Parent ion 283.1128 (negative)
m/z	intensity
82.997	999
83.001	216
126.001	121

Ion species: [M-H]-. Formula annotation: C13H20N2O3S. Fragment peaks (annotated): 126.001 C5H4NOS-, 82.997 C4H3S-. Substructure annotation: amide; methoxy; thiophene. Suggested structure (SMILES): COC(CNC(=O)c1cc(C(N)=O)cs1)C(C)(C)C. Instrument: Bruker timsTOF Pro 2. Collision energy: 60 eV. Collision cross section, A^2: 172.4.
